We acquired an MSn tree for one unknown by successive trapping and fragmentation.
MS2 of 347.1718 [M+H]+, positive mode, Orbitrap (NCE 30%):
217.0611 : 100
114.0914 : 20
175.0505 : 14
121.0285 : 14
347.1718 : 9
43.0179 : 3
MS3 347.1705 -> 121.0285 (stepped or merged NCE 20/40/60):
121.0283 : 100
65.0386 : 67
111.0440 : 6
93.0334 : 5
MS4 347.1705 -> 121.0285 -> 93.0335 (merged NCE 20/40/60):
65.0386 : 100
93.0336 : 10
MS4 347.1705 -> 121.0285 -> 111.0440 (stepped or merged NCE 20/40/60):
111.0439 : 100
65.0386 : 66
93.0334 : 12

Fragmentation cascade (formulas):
C17H23N4O4+ -(C10H18N4O2)-> C7H5O2+ -(CO)-> C6H5O+
Formula: C17H22N4O4
Smiles: Cc1nc(COc2ccccc2C(=O)NCC2CN(C)CCO2)no1
